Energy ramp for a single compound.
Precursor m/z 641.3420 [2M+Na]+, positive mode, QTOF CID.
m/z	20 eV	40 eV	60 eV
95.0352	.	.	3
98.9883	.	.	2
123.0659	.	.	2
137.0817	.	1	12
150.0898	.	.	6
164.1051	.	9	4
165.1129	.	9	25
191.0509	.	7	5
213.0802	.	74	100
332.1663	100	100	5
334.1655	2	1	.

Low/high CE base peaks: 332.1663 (C17H27NNaO2S+) / 213.0802 (C8H16NNaO2S+).
{"fragments": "332.1663 C17H27NNaO2S+, 213.0802 C8H16NNaO2S+", "formula": "C17H27NO2S", "smiles": "O=C(NC(C)(C)CC)C(C)S(=O)Cc1cc(C)ccc1C"}
